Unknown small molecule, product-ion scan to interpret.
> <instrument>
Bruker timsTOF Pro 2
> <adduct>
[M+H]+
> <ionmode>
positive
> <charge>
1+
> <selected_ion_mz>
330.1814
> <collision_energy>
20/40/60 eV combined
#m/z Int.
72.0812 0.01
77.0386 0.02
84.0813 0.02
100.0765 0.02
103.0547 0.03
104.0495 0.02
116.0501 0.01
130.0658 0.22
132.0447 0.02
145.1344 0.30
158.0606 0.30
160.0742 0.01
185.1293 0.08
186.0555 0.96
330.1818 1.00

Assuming [M+H]+, subtracting the adduct gives 330.1814 - 1.0073 = 329.1741 Da for the neutral.
Formula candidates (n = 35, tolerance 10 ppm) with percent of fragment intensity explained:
C9H25FN7O3P +0.2 ppm, 95%
C18H23N3O3 +0.6 ppm, 99%
C14H19N9O +8.7 ppm, 96%
m/z 185.1293: C9H17N2O2+ (C18H23N3O3); unassigned (C14H19N9O).
Scoring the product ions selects C18H23N3O3 (mass error +0.6 ppm, RDBE 9).
Assign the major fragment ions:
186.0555 C11H8NO2+, loss of C7H16N2O
185.1293 C9H17N2O2+, loss of C9H7NO
158.0606 C10H8NO+, loss of C8H16N2O2
145.1344 C7H17N2O+, loss of C11H7NO2
130.0658 C9H8N+, loss of C9H16N2O3
Cleavage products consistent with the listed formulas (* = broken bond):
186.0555 *C(=O)Cn1ccc(=O)c2ccccc21
185.1293 *CC(=O)N1CCOC(CN(C)C)C1
158.0606 *Cn1ccc(=O)c2ccccc21
145.1344 *N1CCOC(CN(C)C)C1
We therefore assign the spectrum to CN(C)CC1CN(C(=O)Cn2ccc(=O)c3ccccc32)CCO1, a compound of formula C18H23N3O3.
Remember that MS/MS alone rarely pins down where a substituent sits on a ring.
